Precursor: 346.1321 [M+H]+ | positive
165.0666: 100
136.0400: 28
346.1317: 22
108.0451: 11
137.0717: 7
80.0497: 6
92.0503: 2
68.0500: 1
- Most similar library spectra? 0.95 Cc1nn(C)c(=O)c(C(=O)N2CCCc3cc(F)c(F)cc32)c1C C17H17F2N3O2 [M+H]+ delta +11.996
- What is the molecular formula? C18H20ClN3O2
- Formula, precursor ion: C18H21ClN3O2+
- Annotate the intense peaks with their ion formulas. 165.0666 C8H9N2O2+; 137.0717 C7H9N2O+; 136.0400 C7H6NO2+; 108.0451 C6H6NO+; 80.0497 C5H6N+
- Translate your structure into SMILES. Cc1nn(C)c(=O)c(C(=O)N2CC(C)(C)c3c(Cl)cccc32)c1C
- What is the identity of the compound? 4-(4-chloro-3,3-dimethyl-2,3-dihydro-1H-indole-1-carbonyl)-2,5,6-trimethyl-2,3-dihydropyridazin-3-one
- Which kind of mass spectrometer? Bruker timsTOF Pro 2
- CE: stepped 20/40/60 eV
- Collision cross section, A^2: 177.4
